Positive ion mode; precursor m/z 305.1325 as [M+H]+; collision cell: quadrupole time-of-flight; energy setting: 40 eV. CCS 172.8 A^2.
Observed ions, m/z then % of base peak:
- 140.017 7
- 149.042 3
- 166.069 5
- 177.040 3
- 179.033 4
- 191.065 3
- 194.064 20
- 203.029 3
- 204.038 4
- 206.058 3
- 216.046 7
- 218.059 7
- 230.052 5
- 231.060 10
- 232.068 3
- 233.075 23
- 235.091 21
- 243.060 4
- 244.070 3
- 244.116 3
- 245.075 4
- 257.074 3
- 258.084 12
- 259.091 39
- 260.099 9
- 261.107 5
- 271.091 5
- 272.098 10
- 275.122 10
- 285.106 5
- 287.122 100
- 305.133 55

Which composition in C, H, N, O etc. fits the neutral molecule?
C16H20N2O2S
SMILES:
C1(c2nc3sc4c(c3c(=O)[nH]2)CCCCC4)CCCCO1
Annotated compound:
5-(oxan-2-yl)-8-thia-4,6-diazatricyclo[7.5.0.0,2,7]tetradeca-1(9),2(7),5-trien-3-one
